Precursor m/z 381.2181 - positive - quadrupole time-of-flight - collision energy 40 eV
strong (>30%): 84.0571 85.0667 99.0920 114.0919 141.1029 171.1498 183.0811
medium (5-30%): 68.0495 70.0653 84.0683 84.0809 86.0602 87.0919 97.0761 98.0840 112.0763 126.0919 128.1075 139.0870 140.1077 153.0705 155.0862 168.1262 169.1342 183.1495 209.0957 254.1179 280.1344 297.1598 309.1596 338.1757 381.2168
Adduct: [M+H]+
Formula: C23H28N2O3
Smiles: C1CCOC1CN1CCN(C(=O)COc2ccc(-c3ccccc3)cc2)CC1
